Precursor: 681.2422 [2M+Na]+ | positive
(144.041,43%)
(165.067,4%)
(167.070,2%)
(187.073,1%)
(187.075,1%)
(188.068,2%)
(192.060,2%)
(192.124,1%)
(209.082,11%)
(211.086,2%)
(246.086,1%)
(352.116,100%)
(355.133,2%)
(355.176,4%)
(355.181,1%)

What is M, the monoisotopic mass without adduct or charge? 329.1263. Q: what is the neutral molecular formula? C18H19NO5. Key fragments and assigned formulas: 352.116 C18H19NNaO5+; 209.082 C11H13O4+; 144.041 C7H7NNaO+. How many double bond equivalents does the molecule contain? 10. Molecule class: Benzene and substituted derivatives. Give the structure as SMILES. COc1ccc(C(CC(=O)O)NC(=O)c2ccccc2)cc1OC. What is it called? 3-(3,4-dimethoxyphenyl)-3-(phenylformamido)propanoic acid. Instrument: Bruker timsTOF Pro 2. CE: 40 eV. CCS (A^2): 266.1.
